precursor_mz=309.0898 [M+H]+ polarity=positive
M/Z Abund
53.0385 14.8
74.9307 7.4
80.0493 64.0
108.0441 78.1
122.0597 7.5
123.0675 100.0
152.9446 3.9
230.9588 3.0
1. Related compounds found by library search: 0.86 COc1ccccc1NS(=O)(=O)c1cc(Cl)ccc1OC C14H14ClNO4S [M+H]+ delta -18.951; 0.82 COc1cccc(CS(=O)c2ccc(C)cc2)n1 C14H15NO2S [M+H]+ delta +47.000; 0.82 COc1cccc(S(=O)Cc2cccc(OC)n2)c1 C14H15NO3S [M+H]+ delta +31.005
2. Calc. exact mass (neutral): 308.0831
3. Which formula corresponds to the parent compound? C14H16N2O4S
4. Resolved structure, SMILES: COc1ccc(NS(=O)(=O)c2cc(N)ccc2OC)cc1
5. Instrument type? Orbitrap ID-X, MSn scans merged into one pseudo-MS2
6. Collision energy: stepped or merged NCE 15/20/40/60
